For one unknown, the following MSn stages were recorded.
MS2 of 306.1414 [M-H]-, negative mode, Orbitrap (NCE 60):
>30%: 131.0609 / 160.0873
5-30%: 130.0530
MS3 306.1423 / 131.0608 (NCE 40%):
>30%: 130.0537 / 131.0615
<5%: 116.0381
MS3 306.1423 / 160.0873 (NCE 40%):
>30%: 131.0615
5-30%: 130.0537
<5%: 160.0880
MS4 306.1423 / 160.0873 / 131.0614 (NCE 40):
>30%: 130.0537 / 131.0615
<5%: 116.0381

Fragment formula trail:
C16H18F2N3O-, minus C8H11F2NO gives C8H7N2-
C16H18F2N3O-, minus C7H8F2O gives C9H10N3-, minus CH3N gives C8H7N2-
Formula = C16H19F2N3O
Smiles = n1c(CCNC(=O)C2CCCC(F)(F)C2)[nH]c2ccccc12
